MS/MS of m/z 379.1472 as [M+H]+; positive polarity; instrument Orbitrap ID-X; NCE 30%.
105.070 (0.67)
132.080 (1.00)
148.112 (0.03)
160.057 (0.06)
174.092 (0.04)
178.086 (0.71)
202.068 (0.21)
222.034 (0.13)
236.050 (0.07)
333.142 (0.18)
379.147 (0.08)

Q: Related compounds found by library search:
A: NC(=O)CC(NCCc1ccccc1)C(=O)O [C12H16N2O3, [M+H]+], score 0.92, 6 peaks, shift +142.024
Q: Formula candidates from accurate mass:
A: C14H26N4O4S2 (+1.0 ppm), C19H20F2N2O4 (+2.1 ppm), C12H28FN2O6PS (+2.5 ppm); 56 CHNOPSFCl formulas within 5 ppm
Q: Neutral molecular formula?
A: C19H20F2N2O4
Q: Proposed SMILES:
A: O=C(CC(NCCc1ccccc1)C(=O)O)Nc1ccc(OC(F)F)cc1
